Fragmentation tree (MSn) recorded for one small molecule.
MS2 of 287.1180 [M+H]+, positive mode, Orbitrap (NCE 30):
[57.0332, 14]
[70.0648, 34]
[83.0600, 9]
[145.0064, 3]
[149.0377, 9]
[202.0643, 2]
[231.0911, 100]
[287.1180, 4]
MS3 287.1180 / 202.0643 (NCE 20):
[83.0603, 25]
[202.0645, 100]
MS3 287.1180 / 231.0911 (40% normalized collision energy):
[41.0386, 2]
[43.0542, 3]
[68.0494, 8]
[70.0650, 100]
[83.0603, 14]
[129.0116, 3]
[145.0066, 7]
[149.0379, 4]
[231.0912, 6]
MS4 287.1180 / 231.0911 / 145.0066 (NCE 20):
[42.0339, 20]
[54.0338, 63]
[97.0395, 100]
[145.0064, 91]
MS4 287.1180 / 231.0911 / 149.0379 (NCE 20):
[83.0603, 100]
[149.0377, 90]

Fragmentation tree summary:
C11H19N4O3S+, minus C4H7NO gives C7H12N3O2S+
C11H19N4O3S+, minus C3H4O gives C8H15N4O2S+, minus C4H10N2 gives C4H5N2O2S+
C11H19N4O3S+, minus C3H4O gives C8H15N4O2S+, minus C4H6N2 gives C4H9N2O2S+
Q: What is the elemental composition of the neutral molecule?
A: C11H18N4O3S
Q: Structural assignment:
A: CCC(=O)N1CCC(NS(=O)(=O)c2ccnn2C)C1
